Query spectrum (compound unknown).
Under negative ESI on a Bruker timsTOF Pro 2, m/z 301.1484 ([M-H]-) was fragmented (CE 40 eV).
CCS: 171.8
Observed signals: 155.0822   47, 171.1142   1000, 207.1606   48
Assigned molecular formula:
C13H20F2N4O2
Best-matching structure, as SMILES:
CCC(C(=O)O)N1CCN(Cc2nccn2C(F)F)CC1
